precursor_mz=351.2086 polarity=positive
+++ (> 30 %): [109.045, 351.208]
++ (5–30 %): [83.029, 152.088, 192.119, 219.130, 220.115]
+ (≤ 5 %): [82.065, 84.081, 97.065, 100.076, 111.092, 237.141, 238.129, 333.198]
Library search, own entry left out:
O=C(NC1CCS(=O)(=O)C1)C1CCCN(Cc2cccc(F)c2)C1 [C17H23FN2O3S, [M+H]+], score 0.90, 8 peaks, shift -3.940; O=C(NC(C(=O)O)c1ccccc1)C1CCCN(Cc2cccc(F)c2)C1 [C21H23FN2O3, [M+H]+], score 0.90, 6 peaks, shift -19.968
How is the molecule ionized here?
[M+H]+
Formula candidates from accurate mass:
C16H28F2N2O4 (-1.1 ppm), C14H31ClN6S (-1.8 ppm), C19H27FN2O3 (+2.1 ppm), C17H32FO4P (-2.6 ppm), C17H35O3PS (-8.9 ppm); 34 CHNOPSFCl formulas within 10 ppm
Candidate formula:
C19H27FN2O3
What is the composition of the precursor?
C19H28FN2O3+
Write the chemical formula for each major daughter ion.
220.115 C13H15FNO+, 192.119 C12H15FN+, 109.045 C7H6F+
Structure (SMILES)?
O=C(NC1(CO)CCOCC1)C1CCCN(Cc2cccc(F)c2)C1
MS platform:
Bruker timsTOF Pro 2
Collision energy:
20/40/60 eV combined
Collision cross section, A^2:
184.8
